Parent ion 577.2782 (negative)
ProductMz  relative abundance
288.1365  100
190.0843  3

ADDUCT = [2M-H]-
NEUTRAL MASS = 289.1426
FORMULA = C15H19N3O3
FRAGMENTS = 288.1365 C15H18N3O3-
INSTRUMENT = Bruker timsTOF Pro 2
COLLISION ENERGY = 20 eV
CCS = 225.9
